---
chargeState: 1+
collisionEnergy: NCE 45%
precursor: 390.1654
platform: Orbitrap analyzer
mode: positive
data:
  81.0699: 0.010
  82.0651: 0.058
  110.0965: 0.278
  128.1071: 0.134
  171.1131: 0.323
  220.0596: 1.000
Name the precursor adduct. [M+H]+. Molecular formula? C20H24FN3O2S. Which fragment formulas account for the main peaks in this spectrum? 220.0596 C12H11FNS+; 171.1131 C8H15N2O2+; 110.0965 C7H12N+. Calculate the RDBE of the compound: 10. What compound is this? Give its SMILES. CC(C)(NC(=O)OC1CN2CCC1CC2)c1csc(-c2ccc(F)cc2)n1. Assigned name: Ibiglustat.
